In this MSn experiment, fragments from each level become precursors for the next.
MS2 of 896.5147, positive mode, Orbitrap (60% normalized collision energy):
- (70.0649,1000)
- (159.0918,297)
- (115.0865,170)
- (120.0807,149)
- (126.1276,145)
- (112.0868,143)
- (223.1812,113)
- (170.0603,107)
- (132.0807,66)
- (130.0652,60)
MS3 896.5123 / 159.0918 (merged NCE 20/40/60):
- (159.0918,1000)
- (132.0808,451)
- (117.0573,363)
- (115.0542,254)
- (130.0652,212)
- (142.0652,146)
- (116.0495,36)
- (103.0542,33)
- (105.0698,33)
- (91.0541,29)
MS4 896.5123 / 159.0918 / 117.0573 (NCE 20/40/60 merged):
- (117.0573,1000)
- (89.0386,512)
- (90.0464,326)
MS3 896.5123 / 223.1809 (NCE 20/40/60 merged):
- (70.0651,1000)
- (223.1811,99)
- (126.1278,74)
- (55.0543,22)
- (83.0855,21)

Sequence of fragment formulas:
C47H66N11O7+, minus C37H55N9O7 gives C10H11N2+, minus C2H4N gives C8H7N+
1. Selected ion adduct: [M+H]+
2. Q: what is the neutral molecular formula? C47H65N11O7
3. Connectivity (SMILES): CC(=O)NC(Cc1ccccc1)C(=O)NC1CCCNC(=O)C(CCCN=C(N)N)NC(=O)C(Cc2c[nH]c3ccccc23)NC(=O)C(CC2CCCCC2)NC(=O)C2CCCN2C1=O
4. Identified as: PMX-53
